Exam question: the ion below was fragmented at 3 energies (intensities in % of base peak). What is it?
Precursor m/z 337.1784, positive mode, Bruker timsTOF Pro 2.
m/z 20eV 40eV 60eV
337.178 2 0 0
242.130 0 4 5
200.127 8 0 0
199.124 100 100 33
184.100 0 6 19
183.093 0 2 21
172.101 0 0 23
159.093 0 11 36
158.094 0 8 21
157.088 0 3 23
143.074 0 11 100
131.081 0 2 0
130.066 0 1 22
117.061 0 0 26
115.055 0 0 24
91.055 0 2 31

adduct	[M+H]+
fragments	199.124 C13H15N2+, 184.100 C12H12N2+, 183.093 C12H11N2+, 172.101 C11H12N2+, 159.093 C10H11N2+, 130.066 C9H8N+, 91.055 C7H7+
formula	C18H20N6O
smiles	Cc1cc(C)n(-c2ccc(C(C)NC(=O)c3nccnc3N)cc2)n1
